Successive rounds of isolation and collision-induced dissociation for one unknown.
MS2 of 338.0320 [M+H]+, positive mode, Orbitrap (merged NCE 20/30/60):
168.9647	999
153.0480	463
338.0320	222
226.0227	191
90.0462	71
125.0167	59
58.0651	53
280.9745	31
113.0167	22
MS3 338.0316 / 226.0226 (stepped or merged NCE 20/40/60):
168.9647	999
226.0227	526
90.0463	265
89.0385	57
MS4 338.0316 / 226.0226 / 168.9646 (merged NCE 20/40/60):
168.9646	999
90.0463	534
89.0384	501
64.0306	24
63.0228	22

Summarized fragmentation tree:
C14H17BrN3S+, minus C4H4N2S gives C10H13BrN+, minus C3H7N gives C7H6Br+
{"formula": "C14H16BrN3S", "smiles": "Brc1ccc(CNCCCSc2ncccn2)cc1"}
